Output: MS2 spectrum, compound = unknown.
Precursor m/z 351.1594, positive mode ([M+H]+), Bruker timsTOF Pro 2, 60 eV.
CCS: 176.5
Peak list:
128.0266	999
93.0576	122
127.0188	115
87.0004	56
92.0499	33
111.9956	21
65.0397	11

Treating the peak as [M+H]+ leaves a neutral of 351.1594 - 1.0073 = 350.1521 Da.
67 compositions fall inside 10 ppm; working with C17H23ClN4O2 (+3.3 ppm; RDBE 8).
Fragment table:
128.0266 C6H7ClN+, loss of C11H17N3O2
93.0576 C6H7N+, loss of C11H17ClN3O2
92.0499 C6H6N+, loss of C11H18ClN3O2
Fragment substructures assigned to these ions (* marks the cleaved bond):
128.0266 *Cc1cc(Cl)cn1C
93.0576 *Cc1cc(*)cn1C
92.0499 *Cc1cc(*)cn1C
Identified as CCn1ccnc1C1OCCC1C(=O)N(C)Cc1cc(Cl)cn1C (molecular formula C17H23ClN4O2).
